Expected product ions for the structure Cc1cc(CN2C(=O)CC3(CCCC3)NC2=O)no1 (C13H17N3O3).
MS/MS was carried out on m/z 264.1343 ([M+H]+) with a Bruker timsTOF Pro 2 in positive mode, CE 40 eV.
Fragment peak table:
**Large** 81.070, 109.065, 95.086, 67.054, 113.071
**Medium** 79.054, 84.081, 96.045
